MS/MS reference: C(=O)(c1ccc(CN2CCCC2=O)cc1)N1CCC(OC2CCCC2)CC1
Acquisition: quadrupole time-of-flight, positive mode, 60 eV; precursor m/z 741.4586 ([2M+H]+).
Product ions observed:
- mid: 285.1606,303.1714,371.2343
- high: 202.0873
Ion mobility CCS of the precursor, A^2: 286.1
